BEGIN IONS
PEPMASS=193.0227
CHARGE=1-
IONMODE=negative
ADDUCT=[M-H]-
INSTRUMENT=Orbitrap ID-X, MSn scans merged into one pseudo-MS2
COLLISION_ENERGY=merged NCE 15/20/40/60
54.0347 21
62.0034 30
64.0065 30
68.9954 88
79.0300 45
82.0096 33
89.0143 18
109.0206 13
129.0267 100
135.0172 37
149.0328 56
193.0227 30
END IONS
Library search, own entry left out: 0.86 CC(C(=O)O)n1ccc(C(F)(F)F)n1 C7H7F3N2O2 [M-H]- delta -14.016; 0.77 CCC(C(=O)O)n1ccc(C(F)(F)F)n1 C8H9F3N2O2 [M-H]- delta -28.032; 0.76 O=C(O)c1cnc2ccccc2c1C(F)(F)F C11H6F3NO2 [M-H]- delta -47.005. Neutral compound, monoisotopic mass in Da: 194.0303. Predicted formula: C6H5F3N2O2. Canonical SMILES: O=C(O)Cn1ccc(C(F)(F)F)n1.
